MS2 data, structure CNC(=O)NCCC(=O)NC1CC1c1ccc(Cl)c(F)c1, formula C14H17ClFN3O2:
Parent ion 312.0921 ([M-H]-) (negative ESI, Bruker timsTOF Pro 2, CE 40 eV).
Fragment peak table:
| ProductMz | int |
| ----- | ----- |
| 255.074 | 18 |
| 199.034 | 14 |
| 184.033 | 100 |
| 183.002 | 11 |
| 182.018 | 23 |
| 180.023 | 11 |
| 165.011 | 39 |
| 164.002 | 19 |
| 148.054 | 20 |
| 128.991 | 79 |
| 108.985 | 20 |
